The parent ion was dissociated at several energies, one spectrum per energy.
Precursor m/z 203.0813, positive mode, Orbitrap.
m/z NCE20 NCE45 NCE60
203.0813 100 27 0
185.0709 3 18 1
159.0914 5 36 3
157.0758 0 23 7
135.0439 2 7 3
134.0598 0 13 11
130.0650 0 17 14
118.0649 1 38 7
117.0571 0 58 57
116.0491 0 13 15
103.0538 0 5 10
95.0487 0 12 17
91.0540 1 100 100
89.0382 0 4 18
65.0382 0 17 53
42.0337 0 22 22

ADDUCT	[M+H]+
FRAGMENTS	185.0709 C11H9N2O+; 159.0914 C10H11N2+; 157.0758 C10H9N2+; 95.0487 C6H7O+; 89.0382 C7H5+
FORMULA	C11H10N2O2
SMILES	Cc1ccn(-c2cccc(C(=O)O)c2)n1
